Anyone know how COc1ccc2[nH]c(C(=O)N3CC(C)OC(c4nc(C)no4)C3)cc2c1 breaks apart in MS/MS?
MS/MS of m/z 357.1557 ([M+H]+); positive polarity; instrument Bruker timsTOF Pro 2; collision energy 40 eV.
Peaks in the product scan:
strong (>30%): 146.0604 174.0554
medium (5-30%): 119.0494
weak (<5%): 83.0242 152.0456
